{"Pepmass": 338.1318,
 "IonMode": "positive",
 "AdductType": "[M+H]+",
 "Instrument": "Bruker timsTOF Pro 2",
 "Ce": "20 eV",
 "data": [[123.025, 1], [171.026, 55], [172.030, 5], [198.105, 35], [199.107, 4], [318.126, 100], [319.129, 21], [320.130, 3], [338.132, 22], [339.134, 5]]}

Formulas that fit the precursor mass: C16H17F2N3O3 (+2.2 ppm), C21H20ClNO (+3.5 ppm), C14H14F3N7 (-5.2 ppm); 59 CHNOPSFCl formulas within 10 ppm
Chemical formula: C16H17F2N3O3
What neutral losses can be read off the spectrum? FH (hydrogen fluoride) to 318.126
From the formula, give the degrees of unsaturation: 9
Elucidated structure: Cc1noc(C2CCN(C(=O)c3ccccc3OC(F)F)CC2)n1
